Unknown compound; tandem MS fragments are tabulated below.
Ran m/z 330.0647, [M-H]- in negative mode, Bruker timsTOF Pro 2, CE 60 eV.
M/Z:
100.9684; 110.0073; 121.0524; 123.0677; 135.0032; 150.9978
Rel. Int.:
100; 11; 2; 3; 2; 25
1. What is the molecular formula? C12H12F3N5OS
2. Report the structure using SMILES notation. O=C(NCCCc1nc[nH]n1)c1cccnc1SC(F)(F)F
3. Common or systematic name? N-[3-(1H-1,2,4-triazol-3-yl)propyl]-2-[(trifluoromethyl)sulfanyl]pyridine-3-carboxamide
